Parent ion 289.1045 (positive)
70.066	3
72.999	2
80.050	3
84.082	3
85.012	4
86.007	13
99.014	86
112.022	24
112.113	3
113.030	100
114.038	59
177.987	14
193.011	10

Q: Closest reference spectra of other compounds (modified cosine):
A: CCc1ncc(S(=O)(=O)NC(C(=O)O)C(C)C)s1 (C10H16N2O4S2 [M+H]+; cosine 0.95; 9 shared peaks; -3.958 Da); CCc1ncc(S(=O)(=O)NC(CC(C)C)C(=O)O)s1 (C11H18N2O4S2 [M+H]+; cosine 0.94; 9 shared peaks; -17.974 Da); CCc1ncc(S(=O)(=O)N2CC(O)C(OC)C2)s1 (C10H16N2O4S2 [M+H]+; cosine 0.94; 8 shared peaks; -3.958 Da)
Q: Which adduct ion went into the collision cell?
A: [M+H]+
Q: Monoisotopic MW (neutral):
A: 288.0966
Q: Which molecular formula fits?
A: C12H20N2O2S2
Q: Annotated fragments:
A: 114.038 C5H8NS+, 113.030 C5H7NS+, 99.014 C4H5NS+
Q: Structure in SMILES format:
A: n1cc(S(=O)(=O)N2CCCCC(C)C2)sc1CC
Q: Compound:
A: 1-[(2-ethyl-1,3-thiazol-5-yl)sulfonyl]-3-methylazepane
Q: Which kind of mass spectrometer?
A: Bruker timsTOF Pro 2
Q: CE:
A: 60 eV
Q: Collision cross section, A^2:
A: 168.4
